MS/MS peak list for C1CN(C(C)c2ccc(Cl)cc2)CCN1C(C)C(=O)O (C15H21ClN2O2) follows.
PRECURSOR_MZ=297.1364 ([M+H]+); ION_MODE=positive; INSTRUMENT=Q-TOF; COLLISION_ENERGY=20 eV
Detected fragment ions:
|ProductMz|Height|
|---|---|
|159.113|100|
|139.031|78|
|297.137|19|
|113.108|18|
|157.097|3|
CCS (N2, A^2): 169.2
